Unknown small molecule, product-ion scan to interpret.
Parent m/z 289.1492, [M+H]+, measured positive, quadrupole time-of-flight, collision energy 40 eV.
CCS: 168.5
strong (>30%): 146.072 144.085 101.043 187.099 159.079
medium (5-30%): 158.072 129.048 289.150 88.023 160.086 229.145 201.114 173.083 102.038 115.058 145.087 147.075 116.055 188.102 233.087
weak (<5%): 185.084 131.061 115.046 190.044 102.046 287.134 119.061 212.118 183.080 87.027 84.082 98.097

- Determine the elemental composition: C15H20N4S
- Annotated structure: CCC1CN(Cc2nc(N)c3ccccc3n2)CCS1
- Compound: 2-[(2-ethylthiomorpholin-4-yl)methyl]quinazolin-4-amine
